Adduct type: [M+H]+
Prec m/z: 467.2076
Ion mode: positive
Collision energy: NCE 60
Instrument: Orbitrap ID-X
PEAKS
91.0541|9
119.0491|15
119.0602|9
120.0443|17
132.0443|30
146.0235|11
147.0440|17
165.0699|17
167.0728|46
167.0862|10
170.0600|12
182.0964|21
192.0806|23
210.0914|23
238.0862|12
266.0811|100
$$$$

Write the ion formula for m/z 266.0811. C16H12NO3+
Which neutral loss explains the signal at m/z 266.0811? C12H15N3
Neutral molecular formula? C28H26N4O3
Identify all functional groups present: amide, benzene ring, pyridine, piperidine
Tentative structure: C1(c2c[nH]c3ncccc23)CCN(C(=O)c2cccc(NC(=O)C3Cc4ccccc4O3)c2)CC1
